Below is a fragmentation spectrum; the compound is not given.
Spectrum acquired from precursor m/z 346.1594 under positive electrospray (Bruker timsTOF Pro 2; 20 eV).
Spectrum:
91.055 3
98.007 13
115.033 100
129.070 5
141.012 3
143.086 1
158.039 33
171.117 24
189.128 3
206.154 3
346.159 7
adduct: [M+H]+
neutral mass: 345.1511
formula: C18H23N3O2S
rdbe: 9
smiles: O=C(NCc1nccs1)NC(c1ccccc1)C1(CO)CCCC1
name: 1-{[1-(hydroxymethyl)cyclopentyl](phenyl)methyl}-3-[(1,3-thiazol-2-yl)methyl]urea
